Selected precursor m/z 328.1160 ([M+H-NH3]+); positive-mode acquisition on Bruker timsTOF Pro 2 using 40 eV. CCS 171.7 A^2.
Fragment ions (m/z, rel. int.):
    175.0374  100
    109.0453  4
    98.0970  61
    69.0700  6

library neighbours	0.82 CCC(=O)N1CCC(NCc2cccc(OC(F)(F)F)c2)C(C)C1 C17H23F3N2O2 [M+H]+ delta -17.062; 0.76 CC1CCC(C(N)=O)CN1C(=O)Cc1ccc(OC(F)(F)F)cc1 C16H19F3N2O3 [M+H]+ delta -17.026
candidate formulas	C11H17FN8O4 (-1.2 ppm), C16H19F3N2O3 (+1.4 ppm), C22H20N2S (+1.6 ppm), C13H23F3N2O3S (-8.4 ppm); 71 CHNOPSFCl formulas within 10 ppm
formula	C16H19F3N2O3
precursor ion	C16H17F3NO3+
fragments	175.0374 C8H6F3O+; 98.0970 C6H12N+; 69.0700 C5H9+
smiles	C(=O)(Cc1ccc(OC(F)(F)F)cc1)N(CC(N)=O)C1CCCC1
